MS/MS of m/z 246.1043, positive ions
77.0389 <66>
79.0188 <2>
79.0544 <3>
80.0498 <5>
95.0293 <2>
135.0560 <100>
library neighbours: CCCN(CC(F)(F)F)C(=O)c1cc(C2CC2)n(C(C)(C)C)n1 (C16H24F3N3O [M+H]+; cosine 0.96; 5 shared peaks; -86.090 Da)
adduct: [M+H]+
formula: C13H12FN3O
diagnostic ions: 77.0389 = phenyl
smiles: O=C(Nc1cccc(F)c1)c1cc(C2CC2)[nH]n1
instrument: Bruker timsTOF Pro 2
collision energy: 40 eV
ccs: 156.1
